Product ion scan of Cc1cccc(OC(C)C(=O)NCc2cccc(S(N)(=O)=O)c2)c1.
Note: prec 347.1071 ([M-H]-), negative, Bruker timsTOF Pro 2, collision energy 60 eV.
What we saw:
strong (>30%): 107.0507 [C7H7O-]
medium (5-30%): 79.9819 [H2NO2S-] 92.0273 [C6H4O-] 105.0585 [C7H7N-] 119.0610 169.0206 [C7H7NO2S-] 181.0076 183.0227 [C7H7N2O2S-]
CCS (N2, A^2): 181.6
